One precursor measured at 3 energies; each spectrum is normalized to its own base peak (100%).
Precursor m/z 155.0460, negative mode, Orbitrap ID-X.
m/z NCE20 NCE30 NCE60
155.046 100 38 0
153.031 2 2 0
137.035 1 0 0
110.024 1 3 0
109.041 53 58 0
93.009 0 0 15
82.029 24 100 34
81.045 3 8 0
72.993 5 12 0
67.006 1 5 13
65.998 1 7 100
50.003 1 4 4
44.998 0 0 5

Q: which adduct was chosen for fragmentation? [M-H]-
Major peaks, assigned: 109.041 C5H5N2O-, 93.009 C4HN2O-, 82.029 C4H4NO-, 72.993 C2HO3-
Determine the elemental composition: C6H8N2O3
Proposed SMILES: Cn1cc(C(O)C(=O)O)cn1
